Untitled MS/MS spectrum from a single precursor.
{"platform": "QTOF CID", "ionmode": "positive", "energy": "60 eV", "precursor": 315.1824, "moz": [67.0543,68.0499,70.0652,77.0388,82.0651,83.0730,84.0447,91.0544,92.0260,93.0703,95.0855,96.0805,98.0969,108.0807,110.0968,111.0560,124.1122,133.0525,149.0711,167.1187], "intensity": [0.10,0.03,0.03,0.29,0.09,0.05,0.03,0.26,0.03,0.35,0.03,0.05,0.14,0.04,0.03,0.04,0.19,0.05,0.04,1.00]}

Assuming [M+H]+, subtracting the adduct gives 315.1824 - 1.0073 = 314.1751 Da for the neutral.
A 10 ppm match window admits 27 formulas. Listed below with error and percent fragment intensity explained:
C14H23FN4O3 -0.9 ppm, 100%
C15H27N2O3P -2.6 ppm, 100%
C17H22N4O2 +2.7 ppm, 100%
C10H19FN10O +7.6 ppm, 100%
C14H26N4O2S -8.0 ppm, 100%
Equal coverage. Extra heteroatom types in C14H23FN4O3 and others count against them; C17H22N4O2 stands (+2.7 ppm, RDBE 9).
Consistent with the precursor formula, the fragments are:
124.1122 C8H14N+, loss of C9H9N3O2
98.0969 C6H12N+, loss of C11H11N3O2
93.0703 C7H9+, loss of C10H14N4O2
91.0544 C7H7+, loss of C10H16N4O2
82.0651 C5H8N+, loss of C12H15N3O2
77.0388 C6H5+, loss of C11H18N4O2; phenyl
67.0543 C5H7+, loss of C12H16N4O2
The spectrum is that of N-[5-(4-methoxyphenyl)-1,3,4-oxadiazol-2-yl]-8-methyl-8-azabicyclo[3.2.1]octan-3-amine, C17H22N4O2, SMILES COc1ccc(-c2nnc(NC3CC4CCC(C3)N4C)o2)cc1.
